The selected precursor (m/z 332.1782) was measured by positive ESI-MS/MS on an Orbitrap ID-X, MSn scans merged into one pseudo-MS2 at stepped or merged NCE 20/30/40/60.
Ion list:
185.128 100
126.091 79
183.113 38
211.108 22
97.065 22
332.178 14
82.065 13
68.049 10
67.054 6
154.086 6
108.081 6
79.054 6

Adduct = [M+H]+
Formula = C15H23F2N3O3
Smiles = CNC(=O)C12CCOCC1CN(C(=O)NC1CCC(F)(F)C1)C2
